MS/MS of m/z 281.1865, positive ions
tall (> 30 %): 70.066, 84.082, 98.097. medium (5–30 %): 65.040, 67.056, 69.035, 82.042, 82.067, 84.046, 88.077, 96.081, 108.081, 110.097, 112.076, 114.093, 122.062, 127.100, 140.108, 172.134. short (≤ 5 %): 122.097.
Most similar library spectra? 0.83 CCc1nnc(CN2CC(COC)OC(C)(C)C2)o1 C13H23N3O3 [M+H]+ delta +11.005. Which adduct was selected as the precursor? [M+H]+. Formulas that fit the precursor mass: C15H24N2O3 (+1.9 ppm), C12H25FN2O4 (-2.2 ppm), C14H29ClO3 (-4.6 ppm); 12 CHNOPSFCl formulas within 10 ppm. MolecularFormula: C15H24N2O3. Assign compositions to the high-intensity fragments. 98.097 C6H12N+; 84.082 C5H10N+; 70.066 C4H8N+; 69.035 C4H5O+; 67.056 C5H7+. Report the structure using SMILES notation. COCC1CN(Cc2ncc(C3CC3)o2)CC(C)(C)O1. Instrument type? Bruker timsTOF Pro 2. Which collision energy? 60 eV. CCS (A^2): 169.3.
